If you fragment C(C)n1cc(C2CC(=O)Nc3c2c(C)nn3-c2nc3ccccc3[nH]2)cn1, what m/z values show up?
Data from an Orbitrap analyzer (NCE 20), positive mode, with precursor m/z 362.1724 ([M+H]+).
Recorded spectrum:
240.0880(16) [C12H10N5O+]
320.1617(16) [C17H18N7+]
362.1720(100) [C19H20N7O+]
